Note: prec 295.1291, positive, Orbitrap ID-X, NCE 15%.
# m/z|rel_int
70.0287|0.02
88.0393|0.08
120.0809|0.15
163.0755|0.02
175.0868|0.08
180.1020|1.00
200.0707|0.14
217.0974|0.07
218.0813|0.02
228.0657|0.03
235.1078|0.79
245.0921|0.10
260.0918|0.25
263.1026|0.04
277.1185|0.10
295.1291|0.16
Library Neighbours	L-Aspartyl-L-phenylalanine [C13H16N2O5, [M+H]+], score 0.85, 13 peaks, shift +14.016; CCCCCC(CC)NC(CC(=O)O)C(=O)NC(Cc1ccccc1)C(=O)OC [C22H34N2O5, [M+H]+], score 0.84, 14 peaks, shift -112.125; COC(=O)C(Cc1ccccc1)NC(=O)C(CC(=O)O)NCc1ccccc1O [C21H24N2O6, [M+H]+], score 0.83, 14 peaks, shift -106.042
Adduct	[M+H]+
Neutral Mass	294.1216
Formula	C14H18N2O5
Fragments	260.0918 C14H14NO4+; 235.1078 C12H15N2O3+; 180.1020 C10H14NO2+
Diagnostic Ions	120.0809 = phenylalanine immonium
Rdbe	7
Groups	carboxylic acid, ester, amide, methoxy, primary amine, benzene ring
Name	aspartame
Smiles	COC(=O)C(Cc1ccccc1)NC(=O)C(N)CC(=O)O
